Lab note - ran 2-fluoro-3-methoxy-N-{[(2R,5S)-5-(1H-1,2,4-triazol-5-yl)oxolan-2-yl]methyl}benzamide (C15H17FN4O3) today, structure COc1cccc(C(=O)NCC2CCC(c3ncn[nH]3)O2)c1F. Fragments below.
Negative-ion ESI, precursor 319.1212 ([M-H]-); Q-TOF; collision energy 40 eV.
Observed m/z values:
	75.0241 / 25 = C6H3-
	91.0189 / 74 = C6H3O-
	94.0406 / 26 = C4H4N3-
	95.0301 / 74 = C6H4F-
	96.0207 / 31 = C3H2N3O-
	105.0342 / 76 = C7H5O-
	107.0483 / 26 = C7H7O-
	108.0567 / 999 = C5H6N3-
	111.0250 / 68 = C6H4FO-
	125.0403 / 76 = C7H6FO-
	147.0326 / 37
	175.0276 / 21
	236.0723 / 28 = C12H11FNO3-
	319.1209 / 28 = C15H16FN4O3-
Collision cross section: 170.3
